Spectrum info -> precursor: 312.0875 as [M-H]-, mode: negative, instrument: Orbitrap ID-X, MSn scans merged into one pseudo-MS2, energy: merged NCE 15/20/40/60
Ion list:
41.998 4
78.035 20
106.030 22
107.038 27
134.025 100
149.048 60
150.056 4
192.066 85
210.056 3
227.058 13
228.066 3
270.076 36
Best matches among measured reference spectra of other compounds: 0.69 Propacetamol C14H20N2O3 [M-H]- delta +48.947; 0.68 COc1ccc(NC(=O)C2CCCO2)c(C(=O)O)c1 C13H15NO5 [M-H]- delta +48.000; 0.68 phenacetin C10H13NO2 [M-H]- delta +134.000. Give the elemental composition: C17H15NO5. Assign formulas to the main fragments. 270.076 C15H12NO4-, 192.066 C10H10NO3-, 149.048 C8H7NO2-, 134.025 C7H4NO2-, 107.038 C6H5NO-. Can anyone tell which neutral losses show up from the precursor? C2H2O (ketene) to 270.076. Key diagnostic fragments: 41.998 = cyanate. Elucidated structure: CC(=O)Nc1ccc(OC2(C)OC(=O)c3ccccc3O2)cc1. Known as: Parcetasal.
